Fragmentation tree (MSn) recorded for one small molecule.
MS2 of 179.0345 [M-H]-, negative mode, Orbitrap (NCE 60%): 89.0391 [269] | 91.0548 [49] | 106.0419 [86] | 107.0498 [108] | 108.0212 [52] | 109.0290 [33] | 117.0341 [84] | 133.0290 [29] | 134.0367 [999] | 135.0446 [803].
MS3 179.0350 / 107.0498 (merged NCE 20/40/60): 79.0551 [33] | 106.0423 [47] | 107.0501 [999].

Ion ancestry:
C9H7O4-, minus C2O3 gives C7H7O-
{"formula": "C9H8O4", "np_class": "Shikimates and Phenylpropanoids / Phenylpropanoids (C6-C3) / Cinnamic acids and derivatives", "smiles": "c1(C=CC(=O)O)ccc(O)c(O)c1", "name": "caffeic acid"}
